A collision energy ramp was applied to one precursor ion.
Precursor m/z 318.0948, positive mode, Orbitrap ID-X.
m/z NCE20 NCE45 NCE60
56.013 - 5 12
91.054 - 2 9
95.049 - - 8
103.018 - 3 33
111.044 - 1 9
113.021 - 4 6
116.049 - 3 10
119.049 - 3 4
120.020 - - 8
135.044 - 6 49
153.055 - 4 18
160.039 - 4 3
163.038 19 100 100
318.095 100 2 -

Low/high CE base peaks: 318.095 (C14H15F3NO4+) / 163.038 (C9H7O3+).
Adduct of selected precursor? [M+H]+. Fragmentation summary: 163.038 C9H7O3+, 135.044 C8H7O2+, 116.049 C8H6N+, 103.018 C7H3O+, 56.013 C2H2NO+. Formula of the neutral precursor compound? C14H14F3NO4. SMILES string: COC(=O)c1ccc(C(=O)N2CC(OCC(F)(F)F)C2)cc1.
